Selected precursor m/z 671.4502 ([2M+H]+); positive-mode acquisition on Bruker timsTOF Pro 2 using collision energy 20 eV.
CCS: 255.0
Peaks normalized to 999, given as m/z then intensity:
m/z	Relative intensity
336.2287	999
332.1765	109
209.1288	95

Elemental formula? C18H29N3O3. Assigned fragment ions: 336.2287 C18H30N3O3+, 209.1288 C11H17N2O2+. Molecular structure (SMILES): CCC(NC(=O)NCc1cccc(OCC(=O)N(C)C)c1)C(C)C.
